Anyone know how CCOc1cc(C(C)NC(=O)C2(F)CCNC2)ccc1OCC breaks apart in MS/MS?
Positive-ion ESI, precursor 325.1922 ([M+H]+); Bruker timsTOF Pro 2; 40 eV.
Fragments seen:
* 91.0550(20%)
* 109.0655(4%)
* 119.0496(22%)
* 137.0602(100%)
* 165.0914(83%)
* 193.1227(19%)
